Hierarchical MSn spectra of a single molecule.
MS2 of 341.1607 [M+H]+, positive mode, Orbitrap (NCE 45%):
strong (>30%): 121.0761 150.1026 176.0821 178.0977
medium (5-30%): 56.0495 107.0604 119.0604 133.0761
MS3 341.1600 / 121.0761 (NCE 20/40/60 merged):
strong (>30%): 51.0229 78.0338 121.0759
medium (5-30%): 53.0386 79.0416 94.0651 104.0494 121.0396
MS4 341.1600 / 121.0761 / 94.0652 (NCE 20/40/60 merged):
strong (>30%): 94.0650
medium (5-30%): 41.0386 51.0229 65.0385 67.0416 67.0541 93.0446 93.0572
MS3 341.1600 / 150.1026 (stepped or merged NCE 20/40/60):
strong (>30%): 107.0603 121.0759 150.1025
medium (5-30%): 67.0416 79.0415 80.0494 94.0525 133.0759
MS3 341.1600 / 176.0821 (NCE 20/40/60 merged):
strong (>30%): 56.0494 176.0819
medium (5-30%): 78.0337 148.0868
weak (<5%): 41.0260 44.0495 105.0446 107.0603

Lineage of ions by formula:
C18H21N4O3+, minus C11H12N2O3 gives C7H9N2+, minus CHN gives C6H8N+
C18H21N4O3+, minus C10H9NO3 gives C8H12N3+
C18H21N4O3+, minus C9H11NO2 gives C9H10N3O+
{"formula": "C18H20N4O3", "smiles": "CCOc1ccc(NC(=O)N2CCN(c3cccnc3)C(=O)C2)cc1"}
